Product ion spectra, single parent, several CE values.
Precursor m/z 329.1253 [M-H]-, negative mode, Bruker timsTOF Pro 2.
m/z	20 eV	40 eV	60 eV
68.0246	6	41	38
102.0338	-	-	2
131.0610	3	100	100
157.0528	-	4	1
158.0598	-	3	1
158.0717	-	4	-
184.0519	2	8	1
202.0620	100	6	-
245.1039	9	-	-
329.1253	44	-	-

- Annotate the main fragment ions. 68.0246 C2H2N3-
- MolecularFormula: C16H18N4O4
- Structure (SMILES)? O=C(O)CC1CN(C(=O)c2ccccc2Cn2cncn2)CCO1
